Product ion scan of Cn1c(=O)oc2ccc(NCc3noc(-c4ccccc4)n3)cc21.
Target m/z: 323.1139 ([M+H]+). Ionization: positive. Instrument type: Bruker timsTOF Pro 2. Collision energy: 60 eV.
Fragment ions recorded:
77.040 44
90.034 4
92.051 41
104.050 6
105.035 27
120.045 52
129.046 6
133.078 10
143.049 4
148.040 11
149.047 100
150.056 5
157.063 16
162.043 14
175.049 4
177.067 47
Ion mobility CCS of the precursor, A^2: 267.4
